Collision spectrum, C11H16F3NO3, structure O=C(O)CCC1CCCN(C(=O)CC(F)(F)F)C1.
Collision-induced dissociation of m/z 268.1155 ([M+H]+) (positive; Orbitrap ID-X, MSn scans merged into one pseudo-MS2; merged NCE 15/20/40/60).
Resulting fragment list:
>30%: 96.081 [C6H10N+]; 140.107 [C8H14NO+]; 250.105 [C11H15F3NO2+]
5-30%: 80.049 [C5H6N+]; 81.057 [C5H7N+]; 206.079 [C9H11F3NO+]; 268.116 [C11H17F3NO3+]
<5%: 111.005 [C3H2F3O+]
